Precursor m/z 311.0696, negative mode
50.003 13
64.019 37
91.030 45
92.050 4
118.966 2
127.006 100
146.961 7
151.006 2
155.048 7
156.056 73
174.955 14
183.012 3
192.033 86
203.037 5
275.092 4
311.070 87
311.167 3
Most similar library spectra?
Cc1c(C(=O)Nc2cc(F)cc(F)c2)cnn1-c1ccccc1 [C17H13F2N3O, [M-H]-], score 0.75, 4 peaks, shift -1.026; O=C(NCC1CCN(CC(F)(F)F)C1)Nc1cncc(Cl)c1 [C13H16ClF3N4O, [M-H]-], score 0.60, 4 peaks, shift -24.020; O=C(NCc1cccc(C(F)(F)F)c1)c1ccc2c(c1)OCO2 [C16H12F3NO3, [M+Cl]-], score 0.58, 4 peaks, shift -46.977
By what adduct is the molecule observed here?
[M-H]-
Q: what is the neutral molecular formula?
C16H13ClN4O
Interpreted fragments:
192.033 C9H7ClN3-, 156.056 C9H6N3-, 155.048 C9H5N3-, 91.030 C5H3N2-, 64.019 C4H2N-
Deduced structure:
Cc1c(C(=O)Nc2ccccc2)cnn1-c1cccnc1Cl
MS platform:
Orbitrap ID-X
CE:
stepped or merged NCE 20/30/60
